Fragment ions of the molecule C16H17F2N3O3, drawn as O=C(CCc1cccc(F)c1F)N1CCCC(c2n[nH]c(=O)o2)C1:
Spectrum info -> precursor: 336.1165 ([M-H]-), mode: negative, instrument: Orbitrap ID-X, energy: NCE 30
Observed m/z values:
strong (above 30% of base peak): 41.9981 [CNO-], 168.0771 [C7H10N3O2-]
medium (5-30%): 61.9878, 336.1160 [C16H16F2N3O3-]
